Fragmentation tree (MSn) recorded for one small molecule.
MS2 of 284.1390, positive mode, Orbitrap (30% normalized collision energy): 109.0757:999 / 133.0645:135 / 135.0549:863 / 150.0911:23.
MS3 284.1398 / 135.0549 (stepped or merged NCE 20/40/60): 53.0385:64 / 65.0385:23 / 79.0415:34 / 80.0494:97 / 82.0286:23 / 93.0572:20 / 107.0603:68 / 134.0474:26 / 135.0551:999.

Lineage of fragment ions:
C16H18N3O2+, minus C9H11NO gives C7H7N2O+
Fragmented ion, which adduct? [M+H]+
Elemental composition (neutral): C16H17N3O2
Structural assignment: Cc1cnccc1NC(=O)NC1c2ccccc2CC1O
